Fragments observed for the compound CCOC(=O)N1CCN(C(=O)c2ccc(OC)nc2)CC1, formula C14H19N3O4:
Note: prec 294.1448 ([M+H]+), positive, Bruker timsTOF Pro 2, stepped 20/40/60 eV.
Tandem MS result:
≤ 5 %: 93.0215 / 222.1243. 5–30 %: 95.0134 / 108.0450 / 138.0558 / 294.1453. > 30 %: 136.0403.
